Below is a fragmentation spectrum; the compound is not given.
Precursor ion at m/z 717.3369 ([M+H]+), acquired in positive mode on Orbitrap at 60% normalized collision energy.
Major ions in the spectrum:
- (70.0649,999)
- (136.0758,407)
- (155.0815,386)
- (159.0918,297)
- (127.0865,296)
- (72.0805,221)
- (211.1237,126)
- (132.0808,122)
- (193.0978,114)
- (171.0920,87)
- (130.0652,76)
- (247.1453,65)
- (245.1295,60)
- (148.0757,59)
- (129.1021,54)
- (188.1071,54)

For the [M+H]+ case the neutral comes to 717.3369 - 1.0073 = 716.3296 Da.
Q: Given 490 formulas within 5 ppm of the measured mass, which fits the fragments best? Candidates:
C35H48F4N2O9 0.0 ppm, 100%
C39H43F3N6O4 -0.2 ppm, 100%
C36H44N8O8 +2.0 ppm, 100%
Rather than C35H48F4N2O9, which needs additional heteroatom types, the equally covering C36H44N8O8 is selected (+2.0 ppm, RDBE 19).
Observed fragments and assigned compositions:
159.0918 C10H11N2+, loss of C26H34N6O8; tryptophan immonium
136.0758 C8H10NO+, loss of C28H35N7O7; tyrosine immonium
132.0808 C9H10N+, loss of C27H35N7O8
130.0652 C9H8N+, loss of C27H37N7O8; indolylmethyl (quinolinium)
72.0805 C4H10N+, loss of C32H35N7O8; valine immonium
70.0649 C4H8N+, loss of C32H37N7O8; pyrrolinium (proline/pyrrolidine immonium)
Substructure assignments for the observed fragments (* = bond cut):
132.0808 *Cc1c[nH]c2ccccc12
130.0652 *Cc1c[nH]c2ccccc12
Q: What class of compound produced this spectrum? Carboxylic acids and derivatives / Amino acids, peptides, and analogues
Compound: Cyclo(glycyltryptophylprolylglycylvalylglycyltyrosyl). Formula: C36H44N8O8. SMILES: c1cc(CC2NC(=O)CNC(=O)C(C(C)C)NC(=O)CNC(=O)C3CCCN3C(=O)C(Cc3c[nH]c4ccccc34)NC(=O)CNC2=O)ccc1O.
